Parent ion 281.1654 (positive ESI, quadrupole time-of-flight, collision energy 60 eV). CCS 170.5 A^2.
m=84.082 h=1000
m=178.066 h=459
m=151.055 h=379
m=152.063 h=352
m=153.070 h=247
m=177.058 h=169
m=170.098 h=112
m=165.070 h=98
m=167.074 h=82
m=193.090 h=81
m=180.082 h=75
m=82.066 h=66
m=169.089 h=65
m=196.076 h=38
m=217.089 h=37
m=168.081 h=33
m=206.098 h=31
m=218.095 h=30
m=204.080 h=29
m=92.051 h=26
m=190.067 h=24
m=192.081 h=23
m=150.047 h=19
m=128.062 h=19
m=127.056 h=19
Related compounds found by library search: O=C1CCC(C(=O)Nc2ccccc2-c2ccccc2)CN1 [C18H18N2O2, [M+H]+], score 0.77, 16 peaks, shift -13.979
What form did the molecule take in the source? [M+H]+
exact_mass_neutral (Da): 280.1576
Give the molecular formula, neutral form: C18H20N2O
Diagnostic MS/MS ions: 84.082 = tetrahydropyridinium (piperidine type)
Any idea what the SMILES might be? O=C(Nc1ccccc1-c1ccccc1)C1CCCNC1
Name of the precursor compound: N-{[1,1'-biphenyl]-2-yl}piperidine-3-carboxamide
